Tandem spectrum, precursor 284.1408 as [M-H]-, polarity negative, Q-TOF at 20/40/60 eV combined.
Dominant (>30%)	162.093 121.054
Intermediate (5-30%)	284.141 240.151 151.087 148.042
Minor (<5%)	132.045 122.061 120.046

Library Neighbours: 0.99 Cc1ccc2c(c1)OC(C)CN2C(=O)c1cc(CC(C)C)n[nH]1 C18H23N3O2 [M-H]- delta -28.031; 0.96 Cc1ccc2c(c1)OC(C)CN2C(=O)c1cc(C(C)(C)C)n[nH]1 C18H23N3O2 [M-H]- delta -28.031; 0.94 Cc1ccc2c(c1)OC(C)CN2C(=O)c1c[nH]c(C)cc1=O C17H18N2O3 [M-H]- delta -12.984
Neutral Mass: 285.1477
Formula: C16H19N3O2
Fragments: 240.151 C15H18N3-, 162.093 C10H12NO-, 148.042 C8H6NO2-, 122.061 C7H8NO-, 121.054 C7H7NO-
Rdbe: 9
Groups: amide, benzene ring, pyrazole
Smiles: c12cc(C)ccc1N(C(=O)c1cc(CC)n[nH]1)CC(C)O2
